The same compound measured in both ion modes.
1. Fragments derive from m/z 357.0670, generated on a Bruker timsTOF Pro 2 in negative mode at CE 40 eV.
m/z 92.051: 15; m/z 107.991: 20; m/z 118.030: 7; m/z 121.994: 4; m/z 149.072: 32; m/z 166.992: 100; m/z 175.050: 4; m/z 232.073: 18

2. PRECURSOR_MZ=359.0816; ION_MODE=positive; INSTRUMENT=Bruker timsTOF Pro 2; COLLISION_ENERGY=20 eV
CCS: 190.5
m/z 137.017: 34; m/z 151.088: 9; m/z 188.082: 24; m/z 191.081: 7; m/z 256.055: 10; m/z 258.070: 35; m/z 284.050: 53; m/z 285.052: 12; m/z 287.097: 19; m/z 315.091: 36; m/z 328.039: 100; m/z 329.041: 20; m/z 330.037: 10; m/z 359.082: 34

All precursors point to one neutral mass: 358.0743 from 357.0670 as [M-H]-, 358.0743 from 359.0816 as [M+H]+.
Formula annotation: C16H14N4O4S
What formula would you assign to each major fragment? from the [M-H]- precursor, 166.992 C6H3N2O2S-; 149.072 C8H9N2O-; 118.030 C7H4NO-; 92.051 C6H6N-
Suggested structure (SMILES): CNC(=O)c1ccc(NC(=O)Cn2c(-c3cccs3)noc2=O)cc1
